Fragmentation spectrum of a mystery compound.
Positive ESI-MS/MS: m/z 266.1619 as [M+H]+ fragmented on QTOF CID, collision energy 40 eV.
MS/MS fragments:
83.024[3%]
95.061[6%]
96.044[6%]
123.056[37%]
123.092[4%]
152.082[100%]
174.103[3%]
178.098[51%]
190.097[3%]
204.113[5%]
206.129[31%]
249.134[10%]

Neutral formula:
C12H19N5O2
Structure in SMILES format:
COc1cc(C)nc(N2CCC(NC(N)=O)CC2)n1
Name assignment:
[1-(4-methoxy-6-methylpyrimidin-2-yl)piperidin-4-yl]urea
